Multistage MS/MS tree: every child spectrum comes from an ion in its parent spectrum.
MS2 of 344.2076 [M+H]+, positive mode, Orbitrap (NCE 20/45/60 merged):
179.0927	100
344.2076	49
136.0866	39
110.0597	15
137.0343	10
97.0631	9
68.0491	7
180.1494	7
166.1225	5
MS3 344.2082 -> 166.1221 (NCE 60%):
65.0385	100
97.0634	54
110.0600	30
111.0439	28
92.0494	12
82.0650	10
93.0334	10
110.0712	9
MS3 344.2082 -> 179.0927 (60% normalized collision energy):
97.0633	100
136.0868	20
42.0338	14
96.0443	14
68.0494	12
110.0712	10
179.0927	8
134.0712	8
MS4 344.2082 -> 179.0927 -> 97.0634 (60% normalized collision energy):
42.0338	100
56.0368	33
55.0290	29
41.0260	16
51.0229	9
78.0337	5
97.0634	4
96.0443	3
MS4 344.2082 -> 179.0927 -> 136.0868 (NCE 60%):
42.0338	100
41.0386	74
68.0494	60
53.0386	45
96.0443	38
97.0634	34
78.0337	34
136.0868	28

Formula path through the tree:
C18H26N5O2+ -(C8H10N4O)-> C10H16NO+
C18H26N5O2+ -(C10H15NO)-> C8H11N4O+ -(C4H4NO)-> C4H7N3+
C18H26N5O2+ -(C10H15NO)-> C8H11N4O+ -(CHNO)-> C7H10N3+
formula	C18H25N5O2
smiles	Cc1nc2n(n1)CC(NC(=O)Nc1cccc(OCC(C)C)c1)CC2
